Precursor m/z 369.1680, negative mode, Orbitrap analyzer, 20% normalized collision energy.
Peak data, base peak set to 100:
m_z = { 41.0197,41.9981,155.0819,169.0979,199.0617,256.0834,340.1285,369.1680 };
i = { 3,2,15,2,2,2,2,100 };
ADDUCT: [M-H]-
NEUTRAL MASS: 370.1753
CANDIDATE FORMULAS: C18H22N6O3 (-0.2 ppm), C26H26S (-0.7 ppm), C20H25F3O3 (-0.8 ppm), C11H28ClN8O2P (-2.3 ppm); 36 CHNOPSFCl formulas within 5 ppm
FORMULA: C18H22N6O3
FRAGMENTS: 155.0819 C7H11N2O2-
SMILES: CCC1(CC)NC(=O)N(CC(=O)NCc2ccnc(-n3ccnc3)c2)C1=O
